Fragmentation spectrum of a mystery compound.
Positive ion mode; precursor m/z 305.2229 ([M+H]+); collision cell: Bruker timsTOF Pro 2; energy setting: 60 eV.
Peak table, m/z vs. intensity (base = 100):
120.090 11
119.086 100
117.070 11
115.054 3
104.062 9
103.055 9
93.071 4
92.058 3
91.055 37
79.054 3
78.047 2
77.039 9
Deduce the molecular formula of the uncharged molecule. C18H28N2O2
Functional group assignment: carboxylic acid, tertiary amine, benzene ring, piperidine
Structure, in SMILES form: CCN(CC(=O)O)C1CCN(Cc2c(C)cccc2C)CC1
